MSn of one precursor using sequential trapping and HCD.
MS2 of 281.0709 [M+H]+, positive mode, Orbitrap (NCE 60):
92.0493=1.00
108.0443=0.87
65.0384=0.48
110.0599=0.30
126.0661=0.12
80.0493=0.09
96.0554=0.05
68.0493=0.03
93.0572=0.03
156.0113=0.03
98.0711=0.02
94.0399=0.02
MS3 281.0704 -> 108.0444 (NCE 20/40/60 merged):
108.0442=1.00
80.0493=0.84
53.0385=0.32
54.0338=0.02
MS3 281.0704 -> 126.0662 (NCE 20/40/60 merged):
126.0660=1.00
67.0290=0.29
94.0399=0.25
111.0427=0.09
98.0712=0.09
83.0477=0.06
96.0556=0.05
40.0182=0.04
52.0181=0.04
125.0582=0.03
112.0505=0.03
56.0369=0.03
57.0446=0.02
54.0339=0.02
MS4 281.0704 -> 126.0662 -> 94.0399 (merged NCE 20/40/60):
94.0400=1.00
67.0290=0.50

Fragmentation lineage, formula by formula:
C11H13N4O3S+ -(C6H5NO2S)-> C5H8N3O+ -(CH4O)-> C4H4N3+
FORMULA	C11H12N4O3S
NAME	Sulfalene
SMILES	COc1nccnc1NS(=O)(=O)c1ccc(N)cc1
